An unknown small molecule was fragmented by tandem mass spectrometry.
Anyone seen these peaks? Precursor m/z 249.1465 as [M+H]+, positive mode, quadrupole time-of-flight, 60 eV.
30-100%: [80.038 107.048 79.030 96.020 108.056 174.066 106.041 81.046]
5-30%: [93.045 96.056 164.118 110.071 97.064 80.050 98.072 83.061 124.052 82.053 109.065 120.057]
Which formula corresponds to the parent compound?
C11H16N6O
Any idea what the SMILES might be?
CC(C)(C)Cc1cc(NC(=O)c2c[nH]nn2)[nH]n1
